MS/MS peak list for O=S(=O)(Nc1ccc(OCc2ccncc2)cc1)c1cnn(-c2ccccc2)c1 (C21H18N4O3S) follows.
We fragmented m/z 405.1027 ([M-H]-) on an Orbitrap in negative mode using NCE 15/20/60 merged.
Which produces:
x: [92.050, 116.050, 143.061, 187.051, 207.023, 269.060, 313.052, 337.048, 405.103]
intensity: [30, 246, 841, 37, 104, 27, 1000, 34, 57]
annotation: ["C6H6N-", null, "C9H7N2-", null, "C9H7N2O2S-", null, null, null, "C21H17N4O3S-"]
